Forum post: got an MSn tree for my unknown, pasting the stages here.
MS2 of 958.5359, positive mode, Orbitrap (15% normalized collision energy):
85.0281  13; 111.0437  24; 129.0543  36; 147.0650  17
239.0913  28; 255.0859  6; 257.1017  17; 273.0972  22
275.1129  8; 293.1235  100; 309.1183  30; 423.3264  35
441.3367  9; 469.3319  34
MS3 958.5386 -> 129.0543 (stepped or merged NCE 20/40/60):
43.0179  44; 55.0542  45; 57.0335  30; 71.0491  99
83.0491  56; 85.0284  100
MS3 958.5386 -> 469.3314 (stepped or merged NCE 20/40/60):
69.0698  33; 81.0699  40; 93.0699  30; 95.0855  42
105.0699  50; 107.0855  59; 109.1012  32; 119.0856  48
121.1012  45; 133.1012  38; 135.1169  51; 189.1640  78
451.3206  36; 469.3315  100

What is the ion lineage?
C48H80NO18+ -(C42H71NO15)-> C6H9O3+
C48H80NO18+ -(C18H35NO14)-> C30H45O4+
{"adduct": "[M+NH4]+", "formula": "C48H76O18", "class": "Prenol lipids / Terpene glycosides", "smiles": "CC1CCC2(C(=O)O)CCC3(C(=O)O)C(=CCC4C5(C)CCC(OC6OC(CO)C(O)C(OC7OC(C)C(OC8OC(C)C(O)C(O)C8O)C(O)C7O)C6O)C(C)(C)C5CCC43C)C2C1C"}
